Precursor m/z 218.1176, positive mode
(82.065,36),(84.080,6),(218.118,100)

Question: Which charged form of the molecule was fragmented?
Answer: [M+H]+
Question: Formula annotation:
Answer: C13H15NO2
Question: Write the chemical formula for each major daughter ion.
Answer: 84.080 C5H10N+; 82.065 C5H8N+
Question: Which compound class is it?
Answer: Indolizidines
Question: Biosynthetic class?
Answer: Alkaloids; Lysine alkaloids; Quinolizidine alkaloids
Question: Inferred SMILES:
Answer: O=C1C=C2C=CC3CC2(O1)C1CCCCN31
Question: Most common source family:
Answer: Phyllanthaceae
Question: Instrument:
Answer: Orbitrap ID-X
Question: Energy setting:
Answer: NCE 20
